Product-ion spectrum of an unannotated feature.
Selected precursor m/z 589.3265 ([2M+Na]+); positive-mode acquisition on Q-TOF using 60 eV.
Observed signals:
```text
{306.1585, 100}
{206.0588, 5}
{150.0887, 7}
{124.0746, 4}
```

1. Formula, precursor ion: C34H42N6NaO2+
2. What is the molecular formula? C17H21N3O
3. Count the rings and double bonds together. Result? 9
4. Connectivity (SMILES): Cc1nn(C)c(C)c1C(=O)NC1CCCc2ccccc21
